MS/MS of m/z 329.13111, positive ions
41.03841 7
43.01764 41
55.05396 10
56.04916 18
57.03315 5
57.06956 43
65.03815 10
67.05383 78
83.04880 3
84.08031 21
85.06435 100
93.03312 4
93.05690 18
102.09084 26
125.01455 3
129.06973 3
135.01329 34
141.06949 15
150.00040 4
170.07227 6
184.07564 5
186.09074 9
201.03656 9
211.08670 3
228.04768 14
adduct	[M+H]+
neutral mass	328.1245
candidate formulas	C15H18F2N2O4 (+1.1 ppm), C18H20N2O2S (-2.2 ppm), C14H23ClF2O4 (-4.4 ppm), C12H25ClN2O4S (+4.5 ppm), C18H17FN2O3 (+4.6 ppm); 28 CHNOPSFCl formulas within 5 ppm
formula	C18H20N2O2S
fragments	135.01329 C7H5NS+; 85.06435 C5H9O+; 67.05383 C5H7+; 57.06956 C4H9+; 43.01764 C2H3O+
rdbe	10
smiles	S=C(NCC1CCCO1)Nc1ccc(Oc2ccccc2)cc1
instrument	Orbitrap ID-X
collision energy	NCE 60%
